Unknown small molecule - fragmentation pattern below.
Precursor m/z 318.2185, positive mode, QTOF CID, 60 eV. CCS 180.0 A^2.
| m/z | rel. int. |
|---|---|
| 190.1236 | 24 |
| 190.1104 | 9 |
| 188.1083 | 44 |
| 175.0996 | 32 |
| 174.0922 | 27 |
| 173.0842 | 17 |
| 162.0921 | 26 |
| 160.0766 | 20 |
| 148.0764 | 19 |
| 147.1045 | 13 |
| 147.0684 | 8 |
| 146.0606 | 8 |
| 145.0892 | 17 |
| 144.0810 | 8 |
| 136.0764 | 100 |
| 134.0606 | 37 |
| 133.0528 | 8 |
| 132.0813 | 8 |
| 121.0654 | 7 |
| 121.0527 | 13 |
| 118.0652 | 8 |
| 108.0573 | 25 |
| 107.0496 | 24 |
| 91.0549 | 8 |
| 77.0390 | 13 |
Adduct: [M+H]+
Formula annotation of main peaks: 188.1083 C12H14NO+, 136.0764 C8H10NO+, 134.0606 C8H8NO+
Label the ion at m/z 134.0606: C8H8NO+
Going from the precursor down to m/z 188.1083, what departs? C6H14N2O
Anyone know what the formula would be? C18H27N3O2
What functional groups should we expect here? methoxy, aniline nitrogen, urea, benzene ring, pyrrolidine
Structure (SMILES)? COc1cccc(N2CCC(CNC(=O)NC3CCCC3)C2)c1
